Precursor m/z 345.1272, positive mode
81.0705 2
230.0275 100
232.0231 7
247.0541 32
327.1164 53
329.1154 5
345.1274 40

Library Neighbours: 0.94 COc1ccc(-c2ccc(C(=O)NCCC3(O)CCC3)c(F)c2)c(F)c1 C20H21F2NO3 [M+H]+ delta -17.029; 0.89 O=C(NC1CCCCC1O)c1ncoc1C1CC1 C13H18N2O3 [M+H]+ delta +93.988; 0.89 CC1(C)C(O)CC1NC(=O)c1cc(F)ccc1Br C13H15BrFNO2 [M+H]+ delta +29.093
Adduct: [M+H]+
Formula: C18H20N2O3S
Fragments: 327.1164 C18H19N2O2S+, 247.0541 C12H11N2O2S+, 230.0275 C12H8NO2S+
Neutral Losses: H2O (water) to 327.1164
Rdbe: 10
Smiles: O=C(NC1CCC(O)CC1)c1cccc(NC(=O)c2cccs2)c1
Name: N-{3-[(4-hydroxycyclohexyl)carbamoyl]phenyl}thiophene-2-carboxamide
Instrument: Bruker timsTOF Pro 2
Collision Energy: 20 eV
Ccs: 190.9
